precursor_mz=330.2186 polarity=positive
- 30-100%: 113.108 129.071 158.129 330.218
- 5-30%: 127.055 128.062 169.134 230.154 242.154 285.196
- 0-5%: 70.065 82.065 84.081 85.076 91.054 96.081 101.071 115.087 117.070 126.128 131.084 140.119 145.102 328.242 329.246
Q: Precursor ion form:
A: [M+H]+
Q: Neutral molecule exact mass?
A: 329.2103
Q: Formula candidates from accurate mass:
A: C19H27N3O2 (+3.0 ppm), C9H25F2N9O2 (+4.2 ppm), C16H31N3O2S (-7.2 ppm); 19 CHNOPSFCl formulas within 10 ppm
Q: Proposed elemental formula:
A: C19H27N3O2
Q: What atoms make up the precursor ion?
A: C19H28N3O2+
Q: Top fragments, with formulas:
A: 230.154 C15H20NO+, 158.129 C7H16N3O+, 129.071 C10H9+, 128.062 C10H8+, 113.108 C6H13N2+
Q: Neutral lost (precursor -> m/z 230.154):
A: C4H8N2O
Q: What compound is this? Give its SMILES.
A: NC(=O)CN1CCCN(C(=O)CC2CCc3ccccc3C2)CC1
Q: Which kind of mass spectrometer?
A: Bruker timsTOF Pro 2
Q: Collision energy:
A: 20/40/60 eV combined
Q: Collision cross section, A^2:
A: 179.6
